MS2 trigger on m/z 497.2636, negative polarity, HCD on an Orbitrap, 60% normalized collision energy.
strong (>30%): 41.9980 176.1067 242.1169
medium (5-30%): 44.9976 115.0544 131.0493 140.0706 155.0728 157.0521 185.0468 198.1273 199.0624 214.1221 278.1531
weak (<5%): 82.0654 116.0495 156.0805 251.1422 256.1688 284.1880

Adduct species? [M+HCOO]-
Formula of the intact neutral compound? C27H36N2O4
Which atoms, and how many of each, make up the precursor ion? C28H37N2O6-
The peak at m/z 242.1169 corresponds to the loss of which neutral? C13H21NO4
Write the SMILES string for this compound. COC(=O)C(CC(C)C)NC(=O)C(Cc1ccccc1)NC(=O)c1ccc(C(C)(C)C)cc1
